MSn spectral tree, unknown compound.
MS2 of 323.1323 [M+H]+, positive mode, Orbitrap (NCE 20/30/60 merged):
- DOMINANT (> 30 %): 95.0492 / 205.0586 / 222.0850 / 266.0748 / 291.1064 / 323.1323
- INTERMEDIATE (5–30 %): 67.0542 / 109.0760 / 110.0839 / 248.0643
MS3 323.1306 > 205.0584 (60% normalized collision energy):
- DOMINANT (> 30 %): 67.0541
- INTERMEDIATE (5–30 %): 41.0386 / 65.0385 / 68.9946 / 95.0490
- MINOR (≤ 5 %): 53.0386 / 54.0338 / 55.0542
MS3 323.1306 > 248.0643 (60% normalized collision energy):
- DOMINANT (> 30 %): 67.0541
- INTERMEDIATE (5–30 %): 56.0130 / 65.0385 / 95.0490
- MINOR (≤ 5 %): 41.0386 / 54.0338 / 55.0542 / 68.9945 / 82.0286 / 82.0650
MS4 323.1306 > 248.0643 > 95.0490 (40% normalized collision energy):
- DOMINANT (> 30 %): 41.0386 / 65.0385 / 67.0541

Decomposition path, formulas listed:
C12H18F3N4O3+ -(C4H10N2O2)-> C8H8F3N2O+
C12H18F3N4O3+ -(C3H9NO)-> C9H9F3N3O2+ -(C3H2F3N3O)-> C6H7O+
formula	C12H17F3N4O3
smiles	COCCNC(=O)N1CCC(c2nnc(C(F)(F)F)o2)CC1
